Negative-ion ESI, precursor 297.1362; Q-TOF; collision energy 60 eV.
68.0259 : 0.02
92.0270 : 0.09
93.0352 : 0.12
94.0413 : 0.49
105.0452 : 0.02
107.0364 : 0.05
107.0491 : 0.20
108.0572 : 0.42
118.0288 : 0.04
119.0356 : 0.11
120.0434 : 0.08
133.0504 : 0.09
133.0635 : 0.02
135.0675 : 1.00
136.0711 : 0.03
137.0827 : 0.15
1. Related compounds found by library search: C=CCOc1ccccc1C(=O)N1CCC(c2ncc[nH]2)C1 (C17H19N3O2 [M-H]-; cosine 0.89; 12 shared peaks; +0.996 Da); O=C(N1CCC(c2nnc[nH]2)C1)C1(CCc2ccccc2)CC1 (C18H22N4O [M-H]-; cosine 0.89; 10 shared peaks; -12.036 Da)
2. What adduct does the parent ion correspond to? [M-H]-
3. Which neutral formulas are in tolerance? C11H21F3N4S (-1.4 ppm), C16H18N4O2 (+1.7 ppm), C11H24FN2O4P (-7.7 ppm), C12H24ClFN2O3 (-8.3 ppm), C10H23ClN4O4 (+9.0 ppm); 28 CHNOPSFCl formulas within 10 ppm
4. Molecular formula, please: C16H18N4O2
5. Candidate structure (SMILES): C=CCOc1ccccc1C(=O)N1CCC(c2nnc[nH]2)C1
